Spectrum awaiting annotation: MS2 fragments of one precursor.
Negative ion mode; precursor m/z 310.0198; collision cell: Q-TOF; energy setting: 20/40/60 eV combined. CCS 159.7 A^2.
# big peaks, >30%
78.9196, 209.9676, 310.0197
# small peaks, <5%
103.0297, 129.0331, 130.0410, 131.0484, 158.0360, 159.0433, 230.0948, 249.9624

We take [M-H]-, so the intact neutral weighs 310.0198 + 1.0073 = 311.0271 Da.
The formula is C12H14BrN3O2 (+0.4 ppm, RDBE 7).
MS2 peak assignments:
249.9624 C9H5BrN3O-, loss of C3H8O
209.9676 C7H5BrN3-, loss of C5H8O2
158.0360 C8H4N3O-, loss of C4H9BrO
78.9196 Br-, loss of C12H13N3O2; bromide
Our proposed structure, CC(C)OCC(=O)Nc1ncc2[nH]ccc2c1Br, matches the formula C12H14BrN3O2.
